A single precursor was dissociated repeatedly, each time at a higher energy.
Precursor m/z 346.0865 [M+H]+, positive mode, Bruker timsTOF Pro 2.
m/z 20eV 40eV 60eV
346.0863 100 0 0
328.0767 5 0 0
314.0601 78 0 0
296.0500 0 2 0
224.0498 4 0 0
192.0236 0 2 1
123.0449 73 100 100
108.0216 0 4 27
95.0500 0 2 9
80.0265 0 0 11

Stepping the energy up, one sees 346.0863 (C16H16N3O4S+) lose its lead to 123.0449 (C7H7O2+).
FRAGMENTS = 314.0601 C15H12N3O3S+, 123.0449 C7H7O2+
FORMULA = C16H15N3O4S
SMILES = c1(CC)occc1C(=O)Nc1nc(-c2c[nH]c(C(=O)OC)c2)cs1
